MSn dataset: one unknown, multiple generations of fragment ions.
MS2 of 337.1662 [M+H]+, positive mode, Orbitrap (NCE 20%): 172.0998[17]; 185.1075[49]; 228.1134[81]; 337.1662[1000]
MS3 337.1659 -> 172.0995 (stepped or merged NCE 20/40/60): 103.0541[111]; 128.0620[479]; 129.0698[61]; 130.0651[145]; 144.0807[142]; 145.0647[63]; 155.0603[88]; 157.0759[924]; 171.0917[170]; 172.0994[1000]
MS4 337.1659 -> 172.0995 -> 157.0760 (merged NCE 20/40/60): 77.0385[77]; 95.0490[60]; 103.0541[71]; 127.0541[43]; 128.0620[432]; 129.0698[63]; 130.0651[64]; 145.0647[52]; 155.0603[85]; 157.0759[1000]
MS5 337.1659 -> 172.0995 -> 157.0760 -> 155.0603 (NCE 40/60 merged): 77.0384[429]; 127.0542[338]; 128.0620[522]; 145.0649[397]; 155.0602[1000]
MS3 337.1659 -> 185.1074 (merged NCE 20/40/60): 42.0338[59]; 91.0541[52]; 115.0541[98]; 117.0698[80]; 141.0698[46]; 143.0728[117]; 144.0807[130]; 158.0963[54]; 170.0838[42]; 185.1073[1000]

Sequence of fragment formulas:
C19H21N4O2+ -(C8H9N2O2)-> C11H12N2+ -(CH3)-> C10H9N2+ -(H2)-> C10H7N2+
C19H21N4O2+ -(C7H8N2O2)-> C12H13N2+
{"formula": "C19H20N4O2", "smiles": "Cn1nccc1-c1ccc(CCNC(=O)c2cc(C3CC3)on2)cc1"}
